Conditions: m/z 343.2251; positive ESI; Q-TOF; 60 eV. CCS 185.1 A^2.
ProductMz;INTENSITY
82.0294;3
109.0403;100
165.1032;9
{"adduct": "[M+H]+", "formula": "C18H26N6O", "groups": "amide, piperidine, pyrazole, pyrimidine", "smiles": "CCCCn1ncc(C(=O)N2CCCC(c3ccnc(N)n3)C2)c1C"}
